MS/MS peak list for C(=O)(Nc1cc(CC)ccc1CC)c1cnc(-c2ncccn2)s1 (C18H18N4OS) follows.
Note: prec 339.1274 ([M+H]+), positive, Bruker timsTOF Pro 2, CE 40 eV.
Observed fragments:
strong (30-100%):
164.0287
medium (5-30%):
120.0565 137.0178
weak (0-5%):
190.0080 339.1285
CCS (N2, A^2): 179.9
